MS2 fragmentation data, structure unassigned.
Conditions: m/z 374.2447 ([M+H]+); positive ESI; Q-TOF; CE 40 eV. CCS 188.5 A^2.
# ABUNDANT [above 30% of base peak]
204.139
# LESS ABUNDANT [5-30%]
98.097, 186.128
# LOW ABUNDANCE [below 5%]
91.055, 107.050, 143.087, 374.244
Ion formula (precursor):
C21H32N3O3+
Identify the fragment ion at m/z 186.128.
C13H16N+
Molecular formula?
C21H31N3O3
What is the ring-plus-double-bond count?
8
Substructure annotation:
amide, alcohol, tertiary amine, benzene ring, piperidine
Compound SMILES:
CNC(=O)C1CCN(C(=O)CN2CCCC(CO)(c3ccccc3)C2)CC1
